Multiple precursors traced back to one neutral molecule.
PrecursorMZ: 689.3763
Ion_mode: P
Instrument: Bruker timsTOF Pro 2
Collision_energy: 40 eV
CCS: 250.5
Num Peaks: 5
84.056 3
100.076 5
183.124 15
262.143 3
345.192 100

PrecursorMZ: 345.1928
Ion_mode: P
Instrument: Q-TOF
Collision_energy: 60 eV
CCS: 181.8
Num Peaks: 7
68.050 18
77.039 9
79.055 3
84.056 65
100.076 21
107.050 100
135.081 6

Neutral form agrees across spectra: 344.1845 from 689.3763 as [2M+H]+, 344.1855 from 345.1928 as [M+H]+.
Question: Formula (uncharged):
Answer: C18H24N4O3
Question: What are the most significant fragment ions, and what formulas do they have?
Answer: from the [2M+H]+ precursor, 345.192 C18H25N4O3+; 183.124 C8H15N4O+; 100.076 C5H10NO+
Question: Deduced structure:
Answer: CCOc1ccc(CC(=O)N2CC(OC)CC2c2nncn2C)cc1
Question: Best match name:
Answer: 2-(4-ethoxyphenyl)-1-[(2S,4R)-4-methoxy-2-(4-methyl-4H-1,2,4-triazol-3-yl)pyrrolidin-1-yl]ethan-1-one
